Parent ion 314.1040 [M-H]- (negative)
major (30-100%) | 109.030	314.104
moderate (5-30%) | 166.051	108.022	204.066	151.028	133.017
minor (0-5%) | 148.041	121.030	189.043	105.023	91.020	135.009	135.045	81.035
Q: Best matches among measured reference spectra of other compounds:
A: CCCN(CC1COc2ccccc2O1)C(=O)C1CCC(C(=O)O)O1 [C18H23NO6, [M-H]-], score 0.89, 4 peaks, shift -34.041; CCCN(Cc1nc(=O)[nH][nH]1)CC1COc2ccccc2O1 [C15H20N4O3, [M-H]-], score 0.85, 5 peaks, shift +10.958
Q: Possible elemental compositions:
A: C17H17NO5 (+1.9 ppm), C10H22FN3O3S2 (+8.3 ppm), C10H22NO8P (+9.4 ppm), C15H16F3NO3 (+9.7 ppm); 45 CHNOPSFCl formulas within 10 ppm
Q: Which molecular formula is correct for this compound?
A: C17H17NO5
Q: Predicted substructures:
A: amide, phenol, methoxy, benzene ring
Q: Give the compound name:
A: N-[(2,3-dihydro-1,4-benzodioxin-2-yl)methyl]-2-hydroxy-4-methoxybenzamide
Q: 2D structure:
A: COc1ccc(C(=O)NCC2COc3ccccc3O2)c(O)c1
Q: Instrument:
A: Bruker timsTOF Pro 2
Q: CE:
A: stepped 20/40/60 eV
Q: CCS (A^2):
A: 178.8
